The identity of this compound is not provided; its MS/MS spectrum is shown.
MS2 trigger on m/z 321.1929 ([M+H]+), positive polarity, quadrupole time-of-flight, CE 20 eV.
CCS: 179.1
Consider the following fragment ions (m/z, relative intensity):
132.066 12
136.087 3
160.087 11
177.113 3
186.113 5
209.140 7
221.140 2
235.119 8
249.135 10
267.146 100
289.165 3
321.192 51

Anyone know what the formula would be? C16H24N4O3
functional_groups: amide, methoxy, pyrrolidine
Structure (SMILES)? COC1CC(c2nc(C3CC3)n[nH]2)N(C(=O)COCC2CC2)C1
